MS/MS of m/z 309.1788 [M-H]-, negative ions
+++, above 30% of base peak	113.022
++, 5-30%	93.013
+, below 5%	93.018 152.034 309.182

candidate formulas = C17H24F2N2O (+1.3 ppm), C11H26N4O6 (+2.7 ppm), C15H29F2O2P (-4.0 ppm); 19 CHNOPSFCl formulas within 10 ppm
formula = C17H24F2N2O
smiles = CC(NC(=O)C(N)CC1CCCCC1)c1ccc(F)c(F)c1
instrument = Bruker timsTOF Pro 2
collision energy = 40 eV
ccs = 175.0
